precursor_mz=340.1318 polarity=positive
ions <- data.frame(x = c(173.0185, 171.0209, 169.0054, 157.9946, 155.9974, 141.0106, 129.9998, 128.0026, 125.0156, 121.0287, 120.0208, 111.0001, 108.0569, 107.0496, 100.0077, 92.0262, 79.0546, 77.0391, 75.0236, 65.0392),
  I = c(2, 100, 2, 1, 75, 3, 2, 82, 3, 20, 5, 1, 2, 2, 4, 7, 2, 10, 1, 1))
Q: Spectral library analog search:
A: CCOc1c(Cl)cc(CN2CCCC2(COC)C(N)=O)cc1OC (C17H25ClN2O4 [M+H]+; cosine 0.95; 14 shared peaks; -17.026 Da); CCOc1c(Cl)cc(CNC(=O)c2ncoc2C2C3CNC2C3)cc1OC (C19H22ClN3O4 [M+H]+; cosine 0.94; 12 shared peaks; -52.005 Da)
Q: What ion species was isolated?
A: [M+H]+
Q: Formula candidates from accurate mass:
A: C17H22ClNO4 (+2.3 ppm), C10H16F3N7O3 (-6.3 ppm), C12H20ClF2N5O2 (-8.4 ppm); 59 CHNOPSFCl formulas within 10 ppm
Q: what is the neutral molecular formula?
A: C17H22ClNO4
Q: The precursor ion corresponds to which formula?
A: C17H23ClNO4+
Q: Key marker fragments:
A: 125.0156 = chlorobenzyl; 77.0391 = phenyl
Q: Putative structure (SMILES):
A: CCOc1c(Cl)cc(CNC(=O)C2CC23CCOC3)cc1OC
Q: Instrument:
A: Bruker timsTOF Pro 2
Q: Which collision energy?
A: 60 eV
Q: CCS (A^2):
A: 187.0
